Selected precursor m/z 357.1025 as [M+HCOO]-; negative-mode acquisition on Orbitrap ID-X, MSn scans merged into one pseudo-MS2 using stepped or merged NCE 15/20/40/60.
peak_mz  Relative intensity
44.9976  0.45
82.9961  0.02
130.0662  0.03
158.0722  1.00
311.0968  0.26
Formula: C16H16N4OS
Fragments: 311.0968 C16H15N4OS-; 158.0722 C9H8N3-
Rdbe: 11
Smiles: Cc1cc(-c2cccnc2)nn1CCNC(=O)c1ccsc1
